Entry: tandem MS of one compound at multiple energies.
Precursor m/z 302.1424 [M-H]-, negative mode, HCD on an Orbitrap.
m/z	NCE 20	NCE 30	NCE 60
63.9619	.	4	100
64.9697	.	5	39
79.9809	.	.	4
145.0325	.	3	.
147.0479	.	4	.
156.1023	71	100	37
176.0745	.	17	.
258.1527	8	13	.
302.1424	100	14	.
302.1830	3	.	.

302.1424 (C14H24NO4S-) rules the low-energy spectrum, and 63.9619 (O2S-) rules the high-energy one.
Major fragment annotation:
258.1527 C13H24NO2S-; 176.0745 C7H14NO2S-; 156.1023 C8H14NO2-; 64.9697 HO2S-; 63.9619 O2S-
Formula:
C14H25NO4S
Translate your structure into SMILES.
O=C(O)CCC1CCCN(S(=O)(=O)CCC2CCC2)C1
